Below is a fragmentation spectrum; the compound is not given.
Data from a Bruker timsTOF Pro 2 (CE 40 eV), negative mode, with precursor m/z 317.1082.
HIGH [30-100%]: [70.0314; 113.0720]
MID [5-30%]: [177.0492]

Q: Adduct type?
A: [M-H]-
Q: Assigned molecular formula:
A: C15H18N4O2S
Q: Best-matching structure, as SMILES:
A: CCc1ccc2nc(NC(=O)N3CCC(C(N)=O)C3)sc2c1
